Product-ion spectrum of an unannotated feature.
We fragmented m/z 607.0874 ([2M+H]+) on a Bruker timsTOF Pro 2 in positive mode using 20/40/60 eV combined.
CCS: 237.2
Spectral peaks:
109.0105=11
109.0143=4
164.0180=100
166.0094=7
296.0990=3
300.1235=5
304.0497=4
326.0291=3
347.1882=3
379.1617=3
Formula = C15H13NO2S2
Smiles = Cc1cccc(S(=O)Cc2ncc(-c3cccs3)o2)c1
